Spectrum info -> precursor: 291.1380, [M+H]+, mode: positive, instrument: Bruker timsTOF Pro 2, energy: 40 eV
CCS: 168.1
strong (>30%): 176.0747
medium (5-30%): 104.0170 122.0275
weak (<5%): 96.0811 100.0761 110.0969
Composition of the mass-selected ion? C12H23N2O4S+. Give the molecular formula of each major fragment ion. 176.0747 C7H14NO2S+; 122.0275 C3H8NO2S+; 104.0170 C3H6NOS+. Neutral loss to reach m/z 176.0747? C5H9NO2. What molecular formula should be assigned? C12H22N2O4S. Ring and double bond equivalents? 3. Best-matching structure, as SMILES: CC1CCS(=O)(=O)CCN1CC(=O)N1CCOCC1. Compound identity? 5-methyl-4-[2-(morpholin-4-yl)-2-oxoethyl]-1lambda6,4-thiazepane-1,1-dione.
